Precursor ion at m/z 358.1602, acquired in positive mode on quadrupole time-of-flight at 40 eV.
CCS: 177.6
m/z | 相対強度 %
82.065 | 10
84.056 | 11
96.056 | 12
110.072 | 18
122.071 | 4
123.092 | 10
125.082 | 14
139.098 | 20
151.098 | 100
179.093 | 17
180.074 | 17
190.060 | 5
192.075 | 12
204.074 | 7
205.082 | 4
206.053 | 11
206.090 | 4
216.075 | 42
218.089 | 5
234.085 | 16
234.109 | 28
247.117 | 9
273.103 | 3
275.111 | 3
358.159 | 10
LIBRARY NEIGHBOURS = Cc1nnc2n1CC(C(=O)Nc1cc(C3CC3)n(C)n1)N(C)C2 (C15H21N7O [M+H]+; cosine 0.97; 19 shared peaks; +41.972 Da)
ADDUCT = [M+H]+
FORMULA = C14H18F3N7O
FRAGMENTS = 216.075 C9H9F3N3+, 179.093 C8H11N4O+, 151.098 C7H11N4+, 139.098 C6H11N4+, 110.072 C5H8N3+
SMILES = Cc1cc(NC(=O)C2Cn3c(C)nnc3CN2C)nn1CC(F)(F)F
